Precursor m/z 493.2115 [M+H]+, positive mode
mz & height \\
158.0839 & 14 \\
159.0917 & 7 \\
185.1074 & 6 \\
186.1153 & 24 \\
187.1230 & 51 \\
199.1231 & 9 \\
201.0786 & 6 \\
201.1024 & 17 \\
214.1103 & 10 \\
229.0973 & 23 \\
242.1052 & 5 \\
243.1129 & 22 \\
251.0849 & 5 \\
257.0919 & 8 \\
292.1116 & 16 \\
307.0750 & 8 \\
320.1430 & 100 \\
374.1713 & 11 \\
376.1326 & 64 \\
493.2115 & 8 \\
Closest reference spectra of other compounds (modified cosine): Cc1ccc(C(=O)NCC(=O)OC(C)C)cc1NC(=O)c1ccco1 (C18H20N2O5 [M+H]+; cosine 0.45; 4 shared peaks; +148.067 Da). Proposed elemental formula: C23H32N4O6S. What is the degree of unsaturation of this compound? 10. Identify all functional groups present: amide; lactam; aniline nitrogen; sulfonamide; benzene ring; piperidine; pyrrolidine. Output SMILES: N(CC1COCCO1)C(=O)CN1C(=O)C2CCCCN2c2ccc(S(=O)(=O)N3CCCC3)cc21. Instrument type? Orbitrap ID-X, MSn scans merged into one pseudo-MS2. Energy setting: merged NCE 20/30/40/60.
